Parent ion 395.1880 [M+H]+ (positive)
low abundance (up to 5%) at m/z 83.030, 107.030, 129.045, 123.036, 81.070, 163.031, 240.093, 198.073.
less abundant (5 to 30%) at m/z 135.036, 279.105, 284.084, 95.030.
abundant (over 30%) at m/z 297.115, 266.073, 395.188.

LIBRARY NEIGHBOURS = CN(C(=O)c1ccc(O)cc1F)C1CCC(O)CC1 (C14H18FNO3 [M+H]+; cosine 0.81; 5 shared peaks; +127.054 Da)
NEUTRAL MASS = 394.1805
CANDIDATE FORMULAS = C22H23FN4O2 (+0.6 ppm), C10H26F3N8O3P (-2.6 ppm), C15H20F2N10O (+4.5 ppm); 99 CHNOPSFCl formulas within 10 ppm
FORMULA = C22H23FN4O2
PRECURSOR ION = C22H24FN4O2+
FRAGMENTS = 297.115 C16H14FN4O+; 284.084 C15H11FN3O2+; 279.105 C16H12FN4+; 266.073 C15H9FN3O+; 95.030 C6H4F+
SMILES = CN(C(=O)c1nc(-c2ccccc2)n(-c2ccc(F)cc2)n1)C1CCC(O)CC1
INSTRUMENT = Bruker timsTOF Pro 2
COLLISION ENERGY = 20/40/60 eV combined
CCS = 197.6
